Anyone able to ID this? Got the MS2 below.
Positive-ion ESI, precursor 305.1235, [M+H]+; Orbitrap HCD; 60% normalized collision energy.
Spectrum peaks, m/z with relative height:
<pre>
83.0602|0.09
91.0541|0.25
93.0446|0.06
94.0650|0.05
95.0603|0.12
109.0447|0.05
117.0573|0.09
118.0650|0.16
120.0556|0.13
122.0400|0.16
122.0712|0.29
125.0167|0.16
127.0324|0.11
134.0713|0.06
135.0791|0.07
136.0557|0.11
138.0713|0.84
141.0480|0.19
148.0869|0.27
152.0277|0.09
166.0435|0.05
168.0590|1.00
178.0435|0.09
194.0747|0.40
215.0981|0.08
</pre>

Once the [M+H]+ adduct is accounted for, M = 305.1235 - 1.0073 = 304.1162 Da.
Within 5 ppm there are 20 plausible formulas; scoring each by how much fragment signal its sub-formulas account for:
C15H17FN4S +1.4 ppm, 100%
C12H18F2N4OS -2.4 ppm, 98%
C14H19ClF2N2O +2.7 ppm, 49%
C14H22ClFN2S -4.6 ppm, 49%
C12H15F3N4O2 +5.0 ppm, 56%
Tied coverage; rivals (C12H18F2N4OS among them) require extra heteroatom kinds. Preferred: C15H17FN4S, +1.4 ppm, RDBE 9.
Reading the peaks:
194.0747 C9H12N3S+, loss of C6H6FN
168.0590 C7H10N3S+, loss of C8H8FN
148.0869 C8H10N3+, loss of C7H8FNS
138.0713 C8H9FN+, loss of C7H9N3S
122.0712 C6H8N3+, loss of C9H10FNS
Cleavage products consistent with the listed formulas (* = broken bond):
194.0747 *CCN(CC*)c1ccnc(SC)n1
Identified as 4-[4-(2-fluorophenyl)piperazin-1-yl]-2-(methylsulfanyl)pyrimidine (C15H17FN4S); SMILES: CSc1nccc(N2CCN(c3ccccc3F)CC2)n1
